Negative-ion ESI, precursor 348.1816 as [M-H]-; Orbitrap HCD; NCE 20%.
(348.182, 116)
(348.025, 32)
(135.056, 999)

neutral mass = 349.1903
formula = C20H23N5O
smiles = c1cc(OCC2CCN(c3nc4ccccc4[nH]3)CC2)nnc1C1CC1
